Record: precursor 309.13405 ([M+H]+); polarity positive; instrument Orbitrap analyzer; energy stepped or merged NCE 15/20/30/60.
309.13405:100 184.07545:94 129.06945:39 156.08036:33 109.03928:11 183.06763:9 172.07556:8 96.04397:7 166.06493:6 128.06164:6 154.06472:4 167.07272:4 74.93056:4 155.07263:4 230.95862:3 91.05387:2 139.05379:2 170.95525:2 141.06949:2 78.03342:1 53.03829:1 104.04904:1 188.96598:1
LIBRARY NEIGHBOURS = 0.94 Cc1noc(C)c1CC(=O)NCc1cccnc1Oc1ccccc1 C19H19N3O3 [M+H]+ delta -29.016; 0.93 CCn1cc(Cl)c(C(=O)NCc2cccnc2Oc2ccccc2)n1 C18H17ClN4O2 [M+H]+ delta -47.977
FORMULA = C17H16N4O2
FRAGMENTS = 184.07545 C12H10NO+, 172.07556 C11H10NO+, 156.08036 C11H10N+, 109.03928 C5H5N2O+, 96.04397 C5H6NO+
RDBE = 12
SMILES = Cn1nccc1C(=O)NCc1cccnc1Oc1ccccc1
NAME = 1-METHYL-N-[(2-PHENOXYPYRIDIN-3-YL)METHYL]-1H-PYRAZOLE-5-CARBOXAMIDE
